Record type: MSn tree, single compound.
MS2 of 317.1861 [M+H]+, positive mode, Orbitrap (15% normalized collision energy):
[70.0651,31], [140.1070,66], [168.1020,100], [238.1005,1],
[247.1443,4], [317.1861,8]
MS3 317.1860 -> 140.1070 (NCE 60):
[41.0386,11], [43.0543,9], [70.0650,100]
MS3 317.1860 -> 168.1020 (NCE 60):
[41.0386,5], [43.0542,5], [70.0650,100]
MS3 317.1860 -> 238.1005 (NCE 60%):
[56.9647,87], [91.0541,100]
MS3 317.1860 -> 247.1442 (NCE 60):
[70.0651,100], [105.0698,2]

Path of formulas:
C18H25N2O3+ -(C10H11NO2)-> C8H14NO+
C18H25N2O3+ -(C9H11NO)-> C9H14NO2+
C18H25N2O3+ -(C4H6O)-> C14H19N2O2+
Q: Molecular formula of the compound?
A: C18H24N2O3
Q: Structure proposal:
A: CCCC(=O)N1CCCC1C(=O)NC1COc2ccccc2C1
